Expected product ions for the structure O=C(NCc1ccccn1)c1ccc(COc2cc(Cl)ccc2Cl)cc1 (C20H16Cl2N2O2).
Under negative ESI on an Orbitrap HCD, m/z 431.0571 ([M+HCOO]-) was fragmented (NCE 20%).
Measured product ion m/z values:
MZ	Relative intensity	ion
44.9977	40
160.9560	63	C6H3Cl2O-
223.0870	21	C14H11N2O-
349.0746	3	C20H14ClN2O2-
385.0511	100	C20H15Cl2N2O2-
